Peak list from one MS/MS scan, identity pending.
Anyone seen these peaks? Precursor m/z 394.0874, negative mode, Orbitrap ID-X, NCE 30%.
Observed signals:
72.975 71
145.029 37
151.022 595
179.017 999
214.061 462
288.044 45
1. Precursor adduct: [M-H]-
2. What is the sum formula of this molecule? C20H17N3O4S
3. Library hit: Balaglitazone
4. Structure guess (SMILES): Cn1c(COc2ccc(CC3SC(=O)NC3=O)cc2)nc2ccccc2c1=O
